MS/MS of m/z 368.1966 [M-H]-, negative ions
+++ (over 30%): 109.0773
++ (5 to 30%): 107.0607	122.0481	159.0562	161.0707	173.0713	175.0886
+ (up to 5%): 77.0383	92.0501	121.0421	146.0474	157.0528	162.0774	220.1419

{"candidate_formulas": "C16H27F4N3O2 (-0.2 ppm), C21H27N3O3 (-3.7 ppm), C19H32NO4P (-8.2 ppm); 44 CHNOPSFCl formulas within 10 ppm", "formula": "C21H27N3O3", "fragments": "161.0707 C9H9N2O-, 122.0481 C6H6N2O-, 109.0773 C6H9N2-", "smiles": "Cc1nn(C)c(C)c1C(=O)N1CCC(C(CC(=O)O)c2ccccc2)CC1", "name": "3-phenyl-3-[1-(1,3,5-trimethyl-1H-pyrazole-4-carbonyl)piperidin-4-yl]propanoic acid", "instrument": "Bruker timsTOF Pro 2", "collision_energy": "60 eV", "ccs": "198.8"}
